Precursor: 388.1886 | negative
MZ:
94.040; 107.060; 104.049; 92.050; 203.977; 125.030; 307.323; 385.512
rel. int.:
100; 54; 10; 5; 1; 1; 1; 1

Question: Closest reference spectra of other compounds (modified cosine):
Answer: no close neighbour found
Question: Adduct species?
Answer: [M-H]-
Question: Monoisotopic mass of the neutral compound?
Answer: 389.1964
Question: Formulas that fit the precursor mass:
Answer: C21H23N7O (-1.4 ppm), C12H31N5O7S (+3.7 ppm), C17H28F5NO3 (-7.9 ppm), C10H31N9O3S2 (-8.4 ppm); 73 CHNOPSFCl formulas within 10 ppm
Question: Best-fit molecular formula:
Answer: C21H23N7O
Question: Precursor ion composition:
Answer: C21H22N7O-
Question: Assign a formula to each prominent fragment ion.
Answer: 107.060 C6H7N2-, 104.049 C7H6N-, 94.040 C4H4N3-, 92.050 C6H6N-
Question: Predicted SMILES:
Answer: Cc1ccc(N2CCCC(Nc3ccc(C(=O)Nc4ccccc4)nn3)C2)nn1
Question: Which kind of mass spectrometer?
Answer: Bruker timsTOF Pro 2
Question: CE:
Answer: 60 eV
Question: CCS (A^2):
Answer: 230.2
